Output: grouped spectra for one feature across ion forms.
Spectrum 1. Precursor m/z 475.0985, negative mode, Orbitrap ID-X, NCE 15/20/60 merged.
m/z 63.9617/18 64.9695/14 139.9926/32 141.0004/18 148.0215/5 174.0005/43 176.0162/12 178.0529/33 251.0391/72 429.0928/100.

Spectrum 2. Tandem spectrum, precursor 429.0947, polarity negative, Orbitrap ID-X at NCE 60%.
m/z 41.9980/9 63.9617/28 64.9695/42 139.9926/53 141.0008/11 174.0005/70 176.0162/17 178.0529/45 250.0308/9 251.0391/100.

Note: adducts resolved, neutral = 430.1003 from 475.0985 as [M+HCOO]-; 430.1020 from 429.0947 as [M-H]-.
1. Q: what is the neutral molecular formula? C21H22N2O4S2
2. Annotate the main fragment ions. from the [M+HCOO]- precursor, 429.0928 C21H21N2O4S2-; 178.0529 C6H12NO3S-; 174.0005 C9H4NOS-; 141.0004 C6H5O2S-; 139.9926 C6H4O2S-
3. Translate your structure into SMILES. CN(CC1CCCO1)S(=O)(=O)c1ccc(C(=O)Nc2ccc3sccc3c2)cc1
